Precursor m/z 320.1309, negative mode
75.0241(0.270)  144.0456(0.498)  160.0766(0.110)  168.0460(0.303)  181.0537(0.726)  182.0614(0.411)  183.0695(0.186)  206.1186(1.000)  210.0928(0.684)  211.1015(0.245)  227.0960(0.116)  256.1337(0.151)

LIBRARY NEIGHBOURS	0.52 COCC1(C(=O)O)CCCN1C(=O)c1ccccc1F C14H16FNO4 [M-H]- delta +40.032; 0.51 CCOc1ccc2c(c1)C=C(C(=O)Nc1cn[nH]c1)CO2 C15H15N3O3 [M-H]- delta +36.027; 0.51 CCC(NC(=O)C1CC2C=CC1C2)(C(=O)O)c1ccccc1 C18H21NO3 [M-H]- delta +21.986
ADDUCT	[M-H]-
NEUTRAL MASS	321.1376
FORMULA	C17H20FNO4
PRECURSOR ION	C17H19FNO4-
SMILES	CCOC1CC2CCC(C1)N2C(=O)c1ccc(C(=O)O)cc1F
INSTRUMENT	Bruker timsTOF Pro 2
COLLISION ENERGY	60 eV
CCS	186.7
